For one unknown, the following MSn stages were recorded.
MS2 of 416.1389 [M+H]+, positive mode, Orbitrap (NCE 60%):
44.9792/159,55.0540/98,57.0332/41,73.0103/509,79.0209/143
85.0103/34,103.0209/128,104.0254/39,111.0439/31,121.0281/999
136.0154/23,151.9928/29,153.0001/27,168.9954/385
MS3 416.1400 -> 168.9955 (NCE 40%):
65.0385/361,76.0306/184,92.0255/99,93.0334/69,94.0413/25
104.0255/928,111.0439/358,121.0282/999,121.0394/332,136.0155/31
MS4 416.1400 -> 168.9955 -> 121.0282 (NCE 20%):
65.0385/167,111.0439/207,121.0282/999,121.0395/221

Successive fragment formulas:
C19H22N5O4S+ -(C12H17N5O)-> C7H5O3S+ -(OS)-> C7H5O2+
What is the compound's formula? C19H21N5O4S. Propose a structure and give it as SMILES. N#Cc1c(N2CCOCC2)n[nH]c1NC(=O)c1ccc(S(=O)(=O)CC2CC2)cc1.
